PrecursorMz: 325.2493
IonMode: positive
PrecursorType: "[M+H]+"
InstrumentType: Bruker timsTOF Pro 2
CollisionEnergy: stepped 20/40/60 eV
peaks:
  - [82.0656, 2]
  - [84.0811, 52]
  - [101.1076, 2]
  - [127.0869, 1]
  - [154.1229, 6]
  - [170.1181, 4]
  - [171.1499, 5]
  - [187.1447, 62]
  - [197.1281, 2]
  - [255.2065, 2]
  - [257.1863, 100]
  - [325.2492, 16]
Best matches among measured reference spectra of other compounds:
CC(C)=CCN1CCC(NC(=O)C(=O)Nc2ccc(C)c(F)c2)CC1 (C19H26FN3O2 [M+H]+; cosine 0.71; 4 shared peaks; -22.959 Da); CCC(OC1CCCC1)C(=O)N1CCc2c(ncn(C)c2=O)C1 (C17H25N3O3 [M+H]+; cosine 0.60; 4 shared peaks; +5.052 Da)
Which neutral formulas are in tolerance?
C18H32N2O3 (+2.3 ppm), C12H33N6O2P (+5.4 ppm), C18H35ClF2 (+7.7 ppm), C16H31F3N2O (+9.8 ppm); 12 CHNOPSFCl formulas within 10 ppm
Anyone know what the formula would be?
C18H32N2O3
Do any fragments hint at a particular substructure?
84.0811 = tetrahydropyridinium (piperidine type)
What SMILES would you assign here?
CCCC(=O)N1CCC(NC(=O)C(CC)OC2CCCC2)CC1
